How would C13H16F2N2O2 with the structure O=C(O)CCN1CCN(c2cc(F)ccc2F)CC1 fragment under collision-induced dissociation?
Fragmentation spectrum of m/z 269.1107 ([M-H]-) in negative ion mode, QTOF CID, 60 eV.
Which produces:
LARGE, >30%: 93.015 / 113.021. MEDIUM, 5-30%: 134.042 / 128.032 / 73.008 / 88.019 / 108.025 / 95.030.
